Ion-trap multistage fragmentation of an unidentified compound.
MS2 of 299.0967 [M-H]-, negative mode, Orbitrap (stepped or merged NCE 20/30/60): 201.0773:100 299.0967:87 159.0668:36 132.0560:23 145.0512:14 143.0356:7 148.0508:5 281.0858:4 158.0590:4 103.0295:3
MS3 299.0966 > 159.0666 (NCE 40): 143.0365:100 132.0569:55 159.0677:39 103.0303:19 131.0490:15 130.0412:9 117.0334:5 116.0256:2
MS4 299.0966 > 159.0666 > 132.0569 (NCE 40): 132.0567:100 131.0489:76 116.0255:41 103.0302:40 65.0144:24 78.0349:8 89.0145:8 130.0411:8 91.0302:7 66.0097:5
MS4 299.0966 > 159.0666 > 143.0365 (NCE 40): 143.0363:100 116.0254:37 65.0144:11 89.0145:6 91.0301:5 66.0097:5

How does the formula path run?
C15H15N4OS- -(C7H8OS)-> C8H7N4- -(CHN)-> C7H6N3-
C15H15N4OS- -(C7H8OS)-> C8H7N4- -(CH4)-> C7H3N4-
Q: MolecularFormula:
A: C15H16N4OS
Q: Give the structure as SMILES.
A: CC(O)(CNc1ncnc2cnccc12)Cc1ccsc1
